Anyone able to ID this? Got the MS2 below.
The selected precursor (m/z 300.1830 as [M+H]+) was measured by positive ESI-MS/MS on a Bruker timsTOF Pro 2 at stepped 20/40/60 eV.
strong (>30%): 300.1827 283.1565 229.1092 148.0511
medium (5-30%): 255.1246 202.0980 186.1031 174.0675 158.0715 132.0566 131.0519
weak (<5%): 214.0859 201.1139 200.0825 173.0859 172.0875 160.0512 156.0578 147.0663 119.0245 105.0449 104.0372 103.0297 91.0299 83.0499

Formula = C16H21N5O
Smiles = CC1(c2nc(-c3ccc(N4CCC(N)CC4)nc3)no2)CC1
